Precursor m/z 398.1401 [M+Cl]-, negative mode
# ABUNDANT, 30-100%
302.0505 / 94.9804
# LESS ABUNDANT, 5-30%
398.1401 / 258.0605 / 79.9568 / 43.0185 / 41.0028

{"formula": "C19H26ClN3O2", "fragments": "43.0185 C2H3O-, 41.0028 C2HO-", "smiles": "O=C(NCCc1cn(C)c2cc(Cl)ccc12)NC1CCC(CO)CC1", "instrument": "Orbitrap ID-X", "collision_energy": "stepped or merged NCE 15/20/60"}
